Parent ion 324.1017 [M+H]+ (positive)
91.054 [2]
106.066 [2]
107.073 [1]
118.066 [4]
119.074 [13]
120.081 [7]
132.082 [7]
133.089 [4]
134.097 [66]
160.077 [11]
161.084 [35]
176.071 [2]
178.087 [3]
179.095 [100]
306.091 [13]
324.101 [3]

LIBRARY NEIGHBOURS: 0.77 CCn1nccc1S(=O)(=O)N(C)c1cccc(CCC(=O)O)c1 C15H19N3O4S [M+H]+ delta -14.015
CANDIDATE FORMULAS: C8H16F3N3O7 (+1.2 ppm), C14H17N3O4S (+1.4 ppm), C15H18NO5P (+6.7 ppm), C9H15F2N7O2S (-9.8 ppm); 63 CHNOPSFCl formulas within 10 ppm
FORMULA: C14H17N3O4S
FRAGMENTS: 306.091 C14H16N3O3S+, 179.095 C10H13NO2+, 161.084 C10H11NO+, 160.077 C10H10NO+, 134.097 C9H12N+, 132.082 C9H10N+, 120.081 C8H10N+, 119.074 C8H9N+
NAME: 3-[3-(N-methyl-1-methyl-1H-pyrazole-3-sulfonamido)phenyl]propanoic acid
SMILES: CN(c1cccc(CCC(=O)O)c1)S(=O)(=O)c1ccn(C)n1
INSTRUMENT: Bruker timsTOF Pro 2
COLLISION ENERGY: 20/40/60 eV combined
CCS: 160.9
